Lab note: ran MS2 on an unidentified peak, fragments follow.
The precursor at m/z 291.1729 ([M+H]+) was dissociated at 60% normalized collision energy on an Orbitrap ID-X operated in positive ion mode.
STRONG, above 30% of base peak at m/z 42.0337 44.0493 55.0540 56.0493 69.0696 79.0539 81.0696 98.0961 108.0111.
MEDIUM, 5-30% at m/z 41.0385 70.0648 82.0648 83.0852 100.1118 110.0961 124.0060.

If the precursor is [M+H]+, then M = 291.1729 - 1.0073 = 290.1656 Da.
Mass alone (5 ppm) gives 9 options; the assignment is C13H26N2O3S, error -2.7 ppm, RDBE 2.
Candidate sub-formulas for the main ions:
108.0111 C2H6NO2S+, loss of C11H21NO
98.0961 C6H12N+, loss of C7H15NO3S
81.0696 C6H9+, loss of C7H18N2O3S
79.0539 C6H7+, loss of C7H20N2O3S
69.0696 C5H9+, loss of C8H18N2O3S
56.0493 C3H6N+, loss of C10H21NO3S
55.0540 C4H7+, loss of C9H20N2O3S
44.0493 C2H6N+, loss of C11H21NO3S
42.0337 C2H4N+, loss of C11H23NO3S
Interpreted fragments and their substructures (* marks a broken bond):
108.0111 *CN(C)S(*)(=O)=O
98.0961 *N1CCC(C)CC1
81.0696 *CC1(*)CCCC1
79.0539 *CC1(*)CCCC1
Candidate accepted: CC1CCN(S(=O)(=O)N(C)CC2(O)CCCC2)CC1, C13H26N2O3S.
